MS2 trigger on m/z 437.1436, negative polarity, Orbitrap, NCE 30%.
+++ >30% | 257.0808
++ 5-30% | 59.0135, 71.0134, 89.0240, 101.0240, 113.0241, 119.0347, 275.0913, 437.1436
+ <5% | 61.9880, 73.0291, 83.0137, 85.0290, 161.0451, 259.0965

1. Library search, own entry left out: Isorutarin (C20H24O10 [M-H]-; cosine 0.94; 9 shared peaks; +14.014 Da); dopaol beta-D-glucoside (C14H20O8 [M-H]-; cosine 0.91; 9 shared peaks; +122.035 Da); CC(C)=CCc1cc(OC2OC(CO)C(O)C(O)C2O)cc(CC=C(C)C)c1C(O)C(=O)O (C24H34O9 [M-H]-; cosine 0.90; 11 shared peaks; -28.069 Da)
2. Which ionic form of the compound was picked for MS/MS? [M-H]-
3. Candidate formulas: C25H26O5S (+1.8 ppm), C13H33Cl2N6O2PS (+1.9 ppm), C21H26O10 (-3.9 ppm), C16H32ClFO8S (+4.2 ppm), C18H29ClF2N4S2 (+4.2 ppm); 122 CHNOPSFCl formulas within 5 ppm
4. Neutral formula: C21H26O10
5. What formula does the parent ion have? C21H25O10-
6. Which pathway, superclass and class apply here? Polyketides > Chromanes
7. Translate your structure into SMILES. Cc1cc(=O)c2c(O)c3c(cc2o1)OC(C(C)(C)OC1OC(CO)C(O)C(O)C1O)C3
8. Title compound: Monnieriside g
9. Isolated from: Cnidium monnieri
